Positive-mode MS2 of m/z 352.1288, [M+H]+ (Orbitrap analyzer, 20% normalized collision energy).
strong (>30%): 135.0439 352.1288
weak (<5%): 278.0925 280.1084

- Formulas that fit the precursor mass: C19H17N3O4 (-1.1 ppm), C14H18ClN7O2 (+1.3 ppm), C12H14F5N7 (-4.4 ppm); 35 CHNOPSFCl formulas within 5 ppm
- State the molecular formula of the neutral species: C19H17N3O4
- Elemental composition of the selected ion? C19H18N3O4+
- Annotated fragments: 135.0439 C8H7O2+
- What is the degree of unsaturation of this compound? 13
- Propose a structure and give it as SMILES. CCOC(=O)c1nc(NCc2ccc3c(c2)OCO3)c2ccccc2n1
- Identity: ETHYL 4-{[(2H-1,3-BENZODIOXOL-5-YL)METHYL]AMINO}QUINAZOLINE-2-CARBOXYLATE
